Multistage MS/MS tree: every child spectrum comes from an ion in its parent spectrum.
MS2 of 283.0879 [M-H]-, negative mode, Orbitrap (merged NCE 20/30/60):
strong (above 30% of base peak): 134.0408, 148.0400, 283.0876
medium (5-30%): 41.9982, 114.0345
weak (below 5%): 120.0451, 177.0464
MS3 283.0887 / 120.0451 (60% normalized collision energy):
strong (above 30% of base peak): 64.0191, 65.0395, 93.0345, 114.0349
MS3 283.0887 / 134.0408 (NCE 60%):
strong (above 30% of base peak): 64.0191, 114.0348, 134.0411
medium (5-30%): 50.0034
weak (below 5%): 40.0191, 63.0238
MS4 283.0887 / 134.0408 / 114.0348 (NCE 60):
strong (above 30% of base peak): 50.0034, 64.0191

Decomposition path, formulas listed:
C16H12FN2O2-, minus C9H6FNO gives C7H6NO-
C16H12FN2O2-, minus C8H7NO2 gives C8H5FN-, minus FH gives C8H4N-
FORMULA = C16H13FN2O2
SMILES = O=C(NCc1cccc(O)c1)c1cc2cc(F)ccc2[nH]1
